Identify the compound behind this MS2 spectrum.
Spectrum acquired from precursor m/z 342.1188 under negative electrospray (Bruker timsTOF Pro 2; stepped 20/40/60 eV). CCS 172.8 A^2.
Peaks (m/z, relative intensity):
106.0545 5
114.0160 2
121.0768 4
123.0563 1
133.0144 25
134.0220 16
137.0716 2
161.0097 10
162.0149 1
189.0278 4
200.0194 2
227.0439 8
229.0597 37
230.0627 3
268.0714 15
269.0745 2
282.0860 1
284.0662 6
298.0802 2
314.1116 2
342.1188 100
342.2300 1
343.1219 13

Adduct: [M-H]-
Formula: C14H16F3N5O2
Rdbe: 8
Groups: amide, methoxy, pyrrolidine, trifluoromethyl
Smiles: COC1CN(C(=O)c2c[nH]c(C(F)(F)F)c2)CC1c1cn(C)nn1
